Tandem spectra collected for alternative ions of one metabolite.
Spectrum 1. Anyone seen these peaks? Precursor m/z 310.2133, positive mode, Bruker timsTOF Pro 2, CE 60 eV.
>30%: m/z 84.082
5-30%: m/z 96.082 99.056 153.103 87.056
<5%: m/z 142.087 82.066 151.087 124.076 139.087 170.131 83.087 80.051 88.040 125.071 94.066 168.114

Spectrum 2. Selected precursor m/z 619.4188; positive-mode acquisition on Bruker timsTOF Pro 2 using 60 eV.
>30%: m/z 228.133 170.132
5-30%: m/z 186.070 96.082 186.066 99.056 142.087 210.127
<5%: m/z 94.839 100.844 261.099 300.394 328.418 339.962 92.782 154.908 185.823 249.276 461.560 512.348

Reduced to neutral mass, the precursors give 309.2060 from 310.2133 as [M+H]+, 309.2058 from 619.4188 as [2M+H]+.
What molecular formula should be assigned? C16H27N3O3. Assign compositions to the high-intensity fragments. from the [M+H]+ precursor, 153.103 C8H13N2O+, 99.056 C4H7N2O+, 96.082 C6H10N+, 87.056 C3H7N2O+, 84.082 C5H10N+. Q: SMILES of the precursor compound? C1(N2CCNC2=O)CCCN(C(=O)COC2CCCCC2)C1. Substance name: 1-{1-[2-(cyclohexyloxy)acetyl]piperidin-3-yl}imidazolidin-2-one.
